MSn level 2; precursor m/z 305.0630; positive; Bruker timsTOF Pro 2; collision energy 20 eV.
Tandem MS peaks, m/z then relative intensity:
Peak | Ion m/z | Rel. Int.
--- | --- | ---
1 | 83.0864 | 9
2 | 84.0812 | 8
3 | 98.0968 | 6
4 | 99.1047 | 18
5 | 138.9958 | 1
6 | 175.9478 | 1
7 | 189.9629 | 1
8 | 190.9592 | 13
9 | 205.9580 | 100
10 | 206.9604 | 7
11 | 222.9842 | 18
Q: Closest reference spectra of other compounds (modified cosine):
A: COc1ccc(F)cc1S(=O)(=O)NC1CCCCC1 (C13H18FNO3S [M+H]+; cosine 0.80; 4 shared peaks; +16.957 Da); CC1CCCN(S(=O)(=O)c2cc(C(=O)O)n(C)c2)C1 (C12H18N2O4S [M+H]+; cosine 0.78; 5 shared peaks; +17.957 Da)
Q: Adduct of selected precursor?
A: [M+H]+
Q: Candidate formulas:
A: C17H6F2N4 (-1.1 ppm), C11H16N2O4S2 (+1.9 ppm), C15H8N6S (+8.6 ppm), C6H12Cl2F2N8 (+8.9 ppm); 71 CHNOPSFCl formulas within 10 ppm
Q: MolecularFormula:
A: C11H16N2O4S2
Q: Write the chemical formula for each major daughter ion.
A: 222.9842 C5H7N2O4S2+; 205.9580 C5H4NO4S2+; 190.9592 C4H3N2O3S2+; 99.1047 C6H13N+; 98.0968 C6H12N+; 84.0812 C5H10N+; 83.0864 C6H11+
Q: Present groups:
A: ester; methoxy; sulfonamide
Q: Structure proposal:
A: CCC1(CNS(=O)(=O)c2csnc2C(=O)OC)CC1
Q: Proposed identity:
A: methyl 4-{[(1-ethylcyclopropyl)methyl]sulfamoyl}-1,2-thiazole-3-carboxylate
